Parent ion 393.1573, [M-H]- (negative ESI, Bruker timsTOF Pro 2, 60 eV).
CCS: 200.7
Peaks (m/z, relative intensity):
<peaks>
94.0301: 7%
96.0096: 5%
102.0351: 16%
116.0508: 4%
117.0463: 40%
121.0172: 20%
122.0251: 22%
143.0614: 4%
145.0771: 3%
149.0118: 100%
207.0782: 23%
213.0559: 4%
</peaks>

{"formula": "C21H22N4O4", "smiles": "CCN(CC(=O)Nc1ccc2c(c1)OCCO2)C(=O)CNc1ccc(C#N)cc1"}
